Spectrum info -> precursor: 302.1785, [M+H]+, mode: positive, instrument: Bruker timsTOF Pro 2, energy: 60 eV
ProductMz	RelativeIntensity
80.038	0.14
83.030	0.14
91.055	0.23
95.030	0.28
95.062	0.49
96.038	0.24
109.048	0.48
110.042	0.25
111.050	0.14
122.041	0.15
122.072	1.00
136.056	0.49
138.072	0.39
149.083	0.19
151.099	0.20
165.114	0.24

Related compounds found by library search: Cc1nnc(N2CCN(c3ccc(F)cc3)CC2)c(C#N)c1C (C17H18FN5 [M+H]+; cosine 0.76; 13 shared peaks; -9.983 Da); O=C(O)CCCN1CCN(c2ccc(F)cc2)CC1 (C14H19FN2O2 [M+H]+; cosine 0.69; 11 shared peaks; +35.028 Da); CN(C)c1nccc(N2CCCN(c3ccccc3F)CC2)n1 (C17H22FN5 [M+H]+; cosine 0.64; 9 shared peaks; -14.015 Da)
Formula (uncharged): C16H20FN5
Structure, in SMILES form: CN(C)c1nccc(N2CCN(c3ccc(F)cc3)CC2)n1
